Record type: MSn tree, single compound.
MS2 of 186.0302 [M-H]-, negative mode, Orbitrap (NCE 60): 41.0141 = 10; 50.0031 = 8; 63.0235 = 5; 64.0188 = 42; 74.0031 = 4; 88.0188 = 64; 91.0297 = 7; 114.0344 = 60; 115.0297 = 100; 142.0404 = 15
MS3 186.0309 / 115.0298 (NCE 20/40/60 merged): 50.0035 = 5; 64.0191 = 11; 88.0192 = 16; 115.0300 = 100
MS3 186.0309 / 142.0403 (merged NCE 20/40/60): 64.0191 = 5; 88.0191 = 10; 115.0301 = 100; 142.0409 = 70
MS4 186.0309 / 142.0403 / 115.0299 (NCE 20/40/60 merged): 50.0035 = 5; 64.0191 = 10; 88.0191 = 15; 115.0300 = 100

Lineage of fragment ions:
C9H4N3O2-, minus C2HNO2 gives C7H3N2-
C9H4N3O2-, minus CO2 gives C8H4N3-, minus CHN gives C7H3N2-
Q: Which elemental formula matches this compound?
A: C9H5N3O2
Q: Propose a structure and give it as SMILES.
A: N#Cc1ccn2ncc(C(=O)O)c2c1
Q: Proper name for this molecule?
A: 5-cyanopyrazolo[1,5-a]pyridine-3-carboxylic acid
